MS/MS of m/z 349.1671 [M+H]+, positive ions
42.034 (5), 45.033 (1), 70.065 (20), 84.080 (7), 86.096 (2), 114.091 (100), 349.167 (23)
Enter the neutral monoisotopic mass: 348.1598
Possible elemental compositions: C17H21FN4O3 (+0.2 ppm), C10H27ClFN6O2P (-2.1 ppm), C12H21F5N4O2 (+3.9 ppm); 30 CHNOPSFCl formulas within 5 ppm
Which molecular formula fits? C17H21FN4O3
Key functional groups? amide; methoxy; tertiary amine; benzene ring; morpholine; pyrazole; aryl fluoride
Molecular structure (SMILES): COc1ccc(F)cc1C(=O)Nc1cnn(CCN2CCOCC2)c1
Which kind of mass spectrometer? Orbitrap ID-X
Collision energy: merged NCE 20/30/60
